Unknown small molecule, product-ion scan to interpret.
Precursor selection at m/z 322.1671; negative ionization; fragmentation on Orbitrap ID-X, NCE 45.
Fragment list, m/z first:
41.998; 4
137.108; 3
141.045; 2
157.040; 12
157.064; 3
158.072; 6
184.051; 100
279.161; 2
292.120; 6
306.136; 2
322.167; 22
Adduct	[M-H]-
Formula	C18H21N5O
Smiles	Cn1cc(C(=O)Nc2cccc(-c3cn[nH]c3)c2)c(C(C)(C)C)n1
